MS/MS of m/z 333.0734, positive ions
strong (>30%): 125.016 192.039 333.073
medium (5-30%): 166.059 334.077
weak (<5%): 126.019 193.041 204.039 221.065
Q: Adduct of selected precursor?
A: [M+H]+
Q: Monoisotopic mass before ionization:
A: 332.0652
Q: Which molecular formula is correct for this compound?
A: C13H12ClF3N4O
Q: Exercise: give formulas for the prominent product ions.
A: 166.059 C5H7F3N3+; 125.016 C7H6Cl+
Q: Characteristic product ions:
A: 125.016 = chlorobenzyl
Q: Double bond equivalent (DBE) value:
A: 8
Q: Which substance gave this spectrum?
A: 1-[(4-chlorophenyl)methyl]-3-[1-(2,2,2-trifluoroethyl)-1H-pyrazol-4-yl]urea
Q: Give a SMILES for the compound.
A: c1(Cl)ccc(CNC(=O)Nc2cnn(CC(F)(F)F)c2)cc1
Q: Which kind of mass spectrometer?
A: Bruker timsTOF Pro 2
Q: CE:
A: 20 eV
Q: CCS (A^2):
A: 174.7
